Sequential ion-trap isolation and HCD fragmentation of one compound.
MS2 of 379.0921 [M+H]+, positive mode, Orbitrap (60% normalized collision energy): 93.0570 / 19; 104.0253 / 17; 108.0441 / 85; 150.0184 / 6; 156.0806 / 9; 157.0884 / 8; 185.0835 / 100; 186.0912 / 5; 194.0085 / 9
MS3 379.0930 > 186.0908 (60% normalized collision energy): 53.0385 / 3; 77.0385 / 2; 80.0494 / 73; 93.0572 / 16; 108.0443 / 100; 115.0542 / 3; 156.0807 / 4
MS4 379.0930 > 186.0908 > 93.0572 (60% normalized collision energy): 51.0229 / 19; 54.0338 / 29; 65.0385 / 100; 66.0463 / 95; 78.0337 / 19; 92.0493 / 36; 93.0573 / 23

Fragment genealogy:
C20H15N2O6+ -(C8H3NO5)-> C12H12NO+ -(C6H5O)-> C6H7N+
FORMULA: C20H14N2O6
CLASS: Anilides
SMILES: c1ccc(C(=O)Nc2ccc(Oc3ccccc3)cc2)c(C(=O)O)c1[N+](=O)[O-]
